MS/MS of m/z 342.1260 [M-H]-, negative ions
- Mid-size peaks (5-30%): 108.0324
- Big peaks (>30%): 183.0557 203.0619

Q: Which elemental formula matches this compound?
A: C18H18FN3O3
Q: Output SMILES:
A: O=C(CC1CCCC(=O)N1)Nc1ccc(Oc2ccccc2F)nc1
Q: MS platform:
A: Orbitrap ID-X
Q: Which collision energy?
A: NCE 45%
